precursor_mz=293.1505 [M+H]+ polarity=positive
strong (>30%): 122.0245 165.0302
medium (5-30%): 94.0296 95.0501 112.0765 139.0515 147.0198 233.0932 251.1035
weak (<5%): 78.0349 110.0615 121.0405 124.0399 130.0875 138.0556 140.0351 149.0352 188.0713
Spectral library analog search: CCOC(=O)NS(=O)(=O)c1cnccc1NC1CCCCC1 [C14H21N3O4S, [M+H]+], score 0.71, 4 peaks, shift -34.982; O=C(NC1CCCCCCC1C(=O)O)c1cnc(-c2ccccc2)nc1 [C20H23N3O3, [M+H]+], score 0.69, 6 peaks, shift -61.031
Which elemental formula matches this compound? C15H20N2O4
Which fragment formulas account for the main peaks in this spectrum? 251.1035 C12H15N2O4+, 233.0932 C12H13N2O3+, 147.0198 C7H3N2O2+, 139.0515 C6H7N2O2+, 122.0245 C6H4NO2+, 112.0765 C6H10NO+, 95.0501 C6H7O+, 94.0296 C5H4NO+
Identify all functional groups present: carboxylic acid, amide, pyridine
Structure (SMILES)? CC(C)Oc1ccc(C(=O)NC2CCCC2C(=O)O)cn1
Instrument: Bruker timsTOF Pro 2
CE: 40 eV
Collision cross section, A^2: 175.2
